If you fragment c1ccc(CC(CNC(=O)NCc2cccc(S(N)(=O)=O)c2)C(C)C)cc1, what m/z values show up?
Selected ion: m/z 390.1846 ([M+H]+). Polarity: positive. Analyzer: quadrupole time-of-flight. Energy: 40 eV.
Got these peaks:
91.0543/1000 <C7H7+> | 105.0701/619 <C8H9+> | 106.0684/148 | 167.0860/128 | 170.0277/517 <C7H8NO2S+> | 179.0858/181 |
193.1018/137 | 222.0921/329
Ion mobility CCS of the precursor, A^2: 186.9
